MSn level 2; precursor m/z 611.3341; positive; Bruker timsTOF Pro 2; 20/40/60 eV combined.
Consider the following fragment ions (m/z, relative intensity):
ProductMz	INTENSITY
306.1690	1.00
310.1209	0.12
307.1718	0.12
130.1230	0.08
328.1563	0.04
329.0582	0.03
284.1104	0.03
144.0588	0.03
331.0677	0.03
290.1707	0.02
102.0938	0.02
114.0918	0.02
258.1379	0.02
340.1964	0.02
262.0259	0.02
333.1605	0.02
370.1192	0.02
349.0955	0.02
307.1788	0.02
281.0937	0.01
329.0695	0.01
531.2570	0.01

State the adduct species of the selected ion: [2M+H]+
Give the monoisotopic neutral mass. 305.1627
Best-fit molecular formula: C17H23NO4
Product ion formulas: 144.0588 C10H8O+; 130.1230 C7H16NO+
Which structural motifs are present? ester; amide; methoxy; benzene ring; pyrrolidine
Translate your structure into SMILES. CCOCC1CCN(C(=O)Cc2ccc(C(=O)OC)cc2)C1
